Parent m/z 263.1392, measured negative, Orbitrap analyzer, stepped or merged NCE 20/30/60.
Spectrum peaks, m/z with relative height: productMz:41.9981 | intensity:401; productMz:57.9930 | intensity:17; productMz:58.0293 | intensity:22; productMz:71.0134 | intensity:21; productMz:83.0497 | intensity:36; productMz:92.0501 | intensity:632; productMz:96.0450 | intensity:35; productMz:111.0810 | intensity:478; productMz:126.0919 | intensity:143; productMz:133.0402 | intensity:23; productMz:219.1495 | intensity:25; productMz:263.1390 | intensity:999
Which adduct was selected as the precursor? [M-H]-
Neutral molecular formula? C14H20N2O3
Predicted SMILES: O=C(CCCCCCC(=O)Nc1ccccc1)NO
Compound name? Vorinostat
